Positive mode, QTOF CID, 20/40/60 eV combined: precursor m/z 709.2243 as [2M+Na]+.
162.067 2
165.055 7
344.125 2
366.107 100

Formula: C17H17N3O5
Fragments: 366.107 C17H17N3NaO5+, 165.055 C9H9O3+
Smiles: COc1ccc(C(=O)OCCn2nc3ccccn3c2=O)c(OC)c1
